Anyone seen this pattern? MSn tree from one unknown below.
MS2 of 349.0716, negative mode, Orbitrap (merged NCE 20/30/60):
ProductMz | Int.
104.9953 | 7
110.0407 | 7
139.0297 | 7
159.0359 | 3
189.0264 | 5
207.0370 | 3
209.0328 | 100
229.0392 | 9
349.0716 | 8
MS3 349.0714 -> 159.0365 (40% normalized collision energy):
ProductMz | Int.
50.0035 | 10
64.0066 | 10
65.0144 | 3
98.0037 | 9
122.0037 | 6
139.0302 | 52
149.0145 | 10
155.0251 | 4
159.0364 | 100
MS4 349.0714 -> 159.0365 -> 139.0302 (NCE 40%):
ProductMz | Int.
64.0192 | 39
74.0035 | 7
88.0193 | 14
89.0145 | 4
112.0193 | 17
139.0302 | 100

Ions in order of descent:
C16H9F4N4O- -(C7H5F3N2O)-> C9H4FN2- -(FH)-> C9H3N2-
Adduct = [M-H]-
Formula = C16H10F4N4O
Smiles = O=C(Nc1ccncc1)c1cnn(-c2ccccc2F)c1C(F)(F)F
